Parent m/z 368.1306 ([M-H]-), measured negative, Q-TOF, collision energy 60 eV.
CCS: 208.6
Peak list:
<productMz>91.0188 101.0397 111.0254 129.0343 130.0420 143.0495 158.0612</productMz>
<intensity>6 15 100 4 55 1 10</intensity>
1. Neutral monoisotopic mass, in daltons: 369.1376
2. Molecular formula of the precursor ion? C21H19FNO4-
3. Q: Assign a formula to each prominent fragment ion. 158.0612 C10H8NO-, 130.0420 C9H6O-, 111.0254 C6H4FO-, 101.0397 C8H5-, 91.0188 C6H3O-
4. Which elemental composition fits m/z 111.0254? C6H4FO-
5. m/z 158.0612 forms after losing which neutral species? C11H11FO3
6. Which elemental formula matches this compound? C21H20FNO4
7. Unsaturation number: 12
8. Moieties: carboxylic acid; tertiary amine; benzene ring; piperidine; furan; aryl fluoride
9. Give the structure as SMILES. O=C(O)c1cc2cc(CN3CCC(Oc4ccc(F)cc4)CC3)ccc2o1
